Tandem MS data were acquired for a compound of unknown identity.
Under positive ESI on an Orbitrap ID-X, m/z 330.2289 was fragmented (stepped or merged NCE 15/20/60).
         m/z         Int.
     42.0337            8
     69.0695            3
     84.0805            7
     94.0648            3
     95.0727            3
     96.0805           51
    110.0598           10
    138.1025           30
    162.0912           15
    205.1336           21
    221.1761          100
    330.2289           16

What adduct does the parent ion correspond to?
[M+H]+
Empirical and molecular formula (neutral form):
C18H27N5O
Compound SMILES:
Cc1cccnc1OC1CCN(Cc2nnc(C(C)C)n2C)CC1
